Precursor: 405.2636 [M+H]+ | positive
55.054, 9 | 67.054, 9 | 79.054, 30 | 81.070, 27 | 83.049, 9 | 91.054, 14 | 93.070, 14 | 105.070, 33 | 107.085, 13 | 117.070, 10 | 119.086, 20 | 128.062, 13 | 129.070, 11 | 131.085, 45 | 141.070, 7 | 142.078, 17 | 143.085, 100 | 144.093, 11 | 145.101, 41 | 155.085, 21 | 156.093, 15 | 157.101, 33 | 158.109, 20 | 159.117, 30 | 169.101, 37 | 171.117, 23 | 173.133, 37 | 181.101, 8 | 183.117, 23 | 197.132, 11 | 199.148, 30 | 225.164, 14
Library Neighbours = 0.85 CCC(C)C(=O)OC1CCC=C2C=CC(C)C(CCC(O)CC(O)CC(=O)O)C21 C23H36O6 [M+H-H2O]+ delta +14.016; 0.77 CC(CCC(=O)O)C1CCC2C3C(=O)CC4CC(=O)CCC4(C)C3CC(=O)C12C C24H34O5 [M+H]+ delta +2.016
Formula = C24H36O5
Class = Organoheterocyclic compounds > Lactones > Delta valerolactones
Np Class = Polyketides / Cyclic polyketides
Smiles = C1(=O)CC(O)CC(CCC2C(C)C=CC3=CC(C)CC(OC(=O)C(C)CC)C32)O1
Name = lovastatin
Reported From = Aspergillus terreus, Monascus ruber and others
Instrument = Orbitrap ID-X
Collision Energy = 60% (normalized)
